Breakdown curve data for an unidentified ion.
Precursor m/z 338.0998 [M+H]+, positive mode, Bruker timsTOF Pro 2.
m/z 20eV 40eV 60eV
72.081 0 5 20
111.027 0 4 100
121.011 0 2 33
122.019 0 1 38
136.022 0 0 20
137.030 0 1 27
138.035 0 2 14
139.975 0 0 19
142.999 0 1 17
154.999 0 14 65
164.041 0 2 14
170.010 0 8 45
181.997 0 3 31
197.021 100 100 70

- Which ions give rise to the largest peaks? 197.021 C8H9N2S2+; 181.997 C7H6N2S2+; 164.041 C8H8N2S+; 72.081 C4H10N+
- MolecularFormula: C15H19N3O2S2
- Proposed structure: CC(=O)NC(C(=O)Nc1nc(-c2ccc(C)s2)cs1)C(C)C
